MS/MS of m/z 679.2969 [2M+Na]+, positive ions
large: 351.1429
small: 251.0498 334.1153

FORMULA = C17H20N4O3
FRAGMENTS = 351.1429 C17H20N4NaO3+
INSTRUMENT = Bruker timsTOF Pro 2
COLLISION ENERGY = 60 eV
CCS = 251.1
